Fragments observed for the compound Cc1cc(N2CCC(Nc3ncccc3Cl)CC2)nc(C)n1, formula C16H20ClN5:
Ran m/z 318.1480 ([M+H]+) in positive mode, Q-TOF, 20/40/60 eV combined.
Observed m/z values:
strong (>30%): 136.0873 [C7H10N3+] 190.1343 [C11H16N3+] 318.1484 [C16H21ClN5+]
medium (5-30%): 107.0609 [C6H7N2+] 162.1031 [C9H12N3+] 167.0375 [C8H8ClN2+]
